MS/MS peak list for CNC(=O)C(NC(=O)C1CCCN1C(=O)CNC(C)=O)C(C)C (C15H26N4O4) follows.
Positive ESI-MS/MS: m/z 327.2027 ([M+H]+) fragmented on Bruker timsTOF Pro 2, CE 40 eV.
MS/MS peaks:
**Abundant (30-100%)** 70.0652
**Less abundant (5-30%)** 100.0394, 169.1340
**Low abundance (0-5%)** 72.0811, 127.0864, 131.1183
